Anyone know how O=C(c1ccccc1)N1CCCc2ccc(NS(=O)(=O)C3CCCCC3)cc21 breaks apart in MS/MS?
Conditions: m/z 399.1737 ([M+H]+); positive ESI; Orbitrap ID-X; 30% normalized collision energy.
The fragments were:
Mass: 83.085 105.033 250.110 251.118 253.133 299.085 399.174
height: 3 13 2 100 39 41 18
